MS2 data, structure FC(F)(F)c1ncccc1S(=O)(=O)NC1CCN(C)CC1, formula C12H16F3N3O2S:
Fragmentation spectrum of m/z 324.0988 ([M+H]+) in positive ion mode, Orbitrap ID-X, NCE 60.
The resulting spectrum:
55.0540 100 C4H7+
70.0648 96 C4H8N+
98.0961 94 C6H12N+
44.0494 25 C2H6N+
42.0337 15 C2H4N+
68.0492 15 C4H6N+
96.0805 15 C6H10N+
85.0757 12 C4H9N2+
82.0648 10 C5H8N+
56.0493 9 C3H6N+
71.0727 8 C4H9N+
58.0649 8 C3H8N+
69.0696 6 C5H9+
71.0601 6
69.0570 6 C4H7N+
83.0726 6 C5H9N+
